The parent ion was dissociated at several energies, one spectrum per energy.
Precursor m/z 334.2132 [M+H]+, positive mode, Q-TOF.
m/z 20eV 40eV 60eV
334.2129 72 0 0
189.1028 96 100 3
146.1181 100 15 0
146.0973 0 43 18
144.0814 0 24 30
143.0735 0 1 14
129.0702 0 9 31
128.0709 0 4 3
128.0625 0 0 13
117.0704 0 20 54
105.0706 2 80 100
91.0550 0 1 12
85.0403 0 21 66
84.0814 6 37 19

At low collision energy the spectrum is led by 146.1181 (C7H16NO2+); at high energy, 105.0706 (C8H9+) takes over.
{"formula": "C18H27N3O3", "smiles": "O=C(NCC1Cc2ccccc2CN1)N1CCC(OCCO)CC1"}
